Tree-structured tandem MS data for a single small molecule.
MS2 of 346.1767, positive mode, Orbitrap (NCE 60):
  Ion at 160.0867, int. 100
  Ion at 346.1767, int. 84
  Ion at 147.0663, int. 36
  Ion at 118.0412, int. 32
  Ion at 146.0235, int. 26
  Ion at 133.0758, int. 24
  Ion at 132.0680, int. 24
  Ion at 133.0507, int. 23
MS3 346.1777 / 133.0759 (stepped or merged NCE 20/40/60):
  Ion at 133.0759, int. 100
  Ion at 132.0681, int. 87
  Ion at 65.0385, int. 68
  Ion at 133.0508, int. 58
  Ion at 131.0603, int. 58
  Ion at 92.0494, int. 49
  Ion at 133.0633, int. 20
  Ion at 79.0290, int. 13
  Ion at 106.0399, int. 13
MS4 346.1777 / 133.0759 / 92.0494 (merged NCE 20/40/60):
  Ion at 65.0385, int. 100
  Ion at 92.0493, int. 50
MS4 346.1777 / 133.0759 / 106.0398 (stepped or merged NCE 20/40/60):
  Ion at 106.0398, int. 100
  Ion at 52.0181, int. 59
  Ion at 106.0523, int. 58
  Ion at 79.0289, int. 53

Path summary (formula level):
C19H20N7+, minus C11H11N5 gives C8H9N2+, minus C2H3N gives C6H6N+
Which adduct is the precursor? [M+H]+
Formula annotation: C19H19N7
Give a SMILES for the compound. Cn1c(N2CC3CN(c4nccc(C#N)n4)CC3C2)nc2ccccc21
